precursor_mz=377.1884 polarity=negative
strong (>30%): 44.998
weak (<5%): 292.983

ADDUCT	[M+HCOO]-
NEUTRAL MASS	332.1900
CANDIDATE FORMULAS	C10H27F2N6O2P (+0.2 ppm), C11H27ClF2N6O (-0.3 ppm), C19H25FN2O2 (+0.6 ppm), C9H23F3N8O2 (+1.8 ppm), C16H26F2N2O3 (-2.9 ppm); 16 CHNOPSFCl formulas within 5 ppm
FORMULA	C19H25FN2O2
SMILES	c12cccc(F)c1CCC2NC(=O)NC1CCCC12CCOCC2
INSTRUMENT	Orbitrap ID-X
COLLISION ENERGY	NCE 20%
